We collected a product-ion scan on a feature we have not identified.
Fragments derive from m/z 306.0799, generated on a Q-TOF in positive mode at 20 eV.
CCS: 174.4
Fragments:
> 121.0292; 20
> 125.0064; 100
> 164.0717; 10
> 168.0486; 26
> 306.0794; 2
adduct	[M+H]+
formula	C15H15NO4S
smiles	Cc1ccc(C(=O)NCCOc2ccc(C(=O)O)cc2)s1
name	4-{2-[(5-methylthiophen-2-yl)formamido]ethoxy}benzoic acid
